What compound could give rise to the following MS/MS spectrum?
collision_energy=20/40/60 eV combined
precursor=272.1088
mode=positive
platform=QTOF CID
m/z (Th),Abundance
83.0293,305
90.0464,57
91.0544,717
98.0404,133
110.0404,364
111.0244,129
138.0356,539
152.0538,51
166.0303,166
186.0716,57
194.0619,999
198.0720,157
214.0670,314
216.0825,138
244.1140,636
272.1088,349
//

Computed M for [M+H-CH3OH]+: 272.1088 + 31.0189 = 303.1277
Neutral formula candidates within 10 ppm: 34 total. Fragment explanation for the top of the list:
C14H19F2NO4 -1.6 ppm, 85%
C17H18FNO3 +2.2 ppm, 99%
C7H16F3N7O3 +3.5 ppm, 89%
Formula C17H18FNO3 matches the most product ion signal (+2.2 ppm, 9 rings plus double bonds).
So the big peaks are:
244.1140 C15H15FNO+, loss of carbon monoxide (CO)
214.0670 C13H9FNO+, loss of C3H6O
194.0619 C10H9FNO2+, loss of benzene (C6H6)
138.0356 C7H5FNO+, loss of C9H10O
110.0404 C6H5FN+, loss of C10H10O2
91.0544 C7H7+, loss of C9H8FNO2; benzyl/tropylium
83.0293 C5H4F+, loss of C11H11NO2
Bond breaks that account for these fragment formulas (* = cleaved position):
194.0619 *C(*)C(=O)Nc1cc(F)ccc1OCC
110.0404 *Nc1cc(F)ccc1*
91.0544 *C(*)c1ccccc1
Which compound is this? N-(2-ethoxy-5-fluorophenyl)-2-methoxy-2-phenylacetamide, C17H18FNO3, SMILES c1cc(OCC)c(NC(=O)C(OC)c2ccccc2)cc1F.
